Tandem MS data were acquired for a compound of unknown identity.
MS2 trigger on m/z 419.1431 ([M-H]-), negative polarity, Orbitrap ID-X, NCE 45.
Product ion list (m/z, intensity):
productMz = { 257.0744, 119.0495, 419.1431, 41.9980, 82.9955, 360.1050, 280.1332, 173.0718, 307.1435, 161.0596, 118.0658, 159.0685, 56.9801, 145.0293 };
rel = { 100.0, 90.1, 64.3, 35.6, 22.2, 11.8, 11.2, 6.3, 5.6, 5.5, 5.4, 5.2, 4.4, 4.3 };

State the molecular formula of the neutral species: C24H24N2O3S. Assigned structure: COc1ccc(CCC(=O)Nc2ccc3c(c2)CN(C(=O)c2cccs2)CC3)cc1.
